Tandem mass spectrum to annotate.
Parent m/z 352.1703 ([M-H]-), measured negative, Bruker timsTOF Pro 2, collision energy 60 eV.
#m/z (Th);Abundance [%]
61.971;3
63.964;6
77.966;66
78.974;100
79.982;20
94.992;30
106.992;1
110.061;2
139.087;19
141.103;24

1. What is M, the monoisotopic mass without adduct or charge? 353.1773
2. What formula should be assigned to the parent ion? C17H26N3O3S-
3. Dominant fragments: 141.103 C7H13N2O-, 94.992 H3N2O2S-, 79.982 H2NO2S-, 78.974 HNO2S-, 77.966 NO2S-
4. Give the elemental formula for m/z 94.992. H3N2O2S-
5. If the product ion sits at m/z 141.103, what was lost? C10H13NO2S
6. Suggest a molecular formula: C17H27N3O3S
7. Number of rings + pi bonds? 6
8. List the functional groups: amide; sulfonamide; benzene ring; piperidine
9. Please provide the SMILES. Cc1ccccc1CC(C)N(C)C(=O)C1CCN(S(N)(=O)=O)CC1
10. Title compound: N-methyl-N-[1-(2-methylphenyl)propan-2-yl]-1-sulfamoylpiperidine-4-carboxamide
